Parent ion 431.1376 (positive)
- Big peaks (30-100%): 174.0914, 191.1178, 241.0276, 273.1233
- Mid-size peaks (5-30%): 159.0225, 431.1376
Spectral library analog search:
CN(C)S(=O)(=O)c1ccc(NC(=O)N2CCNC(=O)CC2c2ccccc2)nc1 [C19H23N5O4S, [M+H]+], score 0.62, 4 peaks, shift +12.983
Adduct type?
[M+H]+
Formulas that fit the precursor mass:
C17H20F2N4O7 (+0.7 ppm), C12H23F5N4O5S (-1.4 ppm), C20H22N4O5S (-1.8 ppm), C22H23ClN2O5 (+1.8 ppm), C20H28ClO6P (-2.0 ppm); 121 CHNOPSFCl formulas within 5 ppm
Give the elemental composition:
C20H22N4O5S
Assigned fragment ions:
241.0276 C9H9N2O4S+, 191.1178 C11H15N2O+, 174.0914 C11H12NO+
2D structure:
COc1ccc2[nH]cc(CCNC(=O)c3sc(NC(=O)CCC(=O)O)nc3C)c2c1
Proper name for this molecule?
EiM08-26631
Instrument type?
Orbitrap ID-X
Which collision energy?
NCE 15
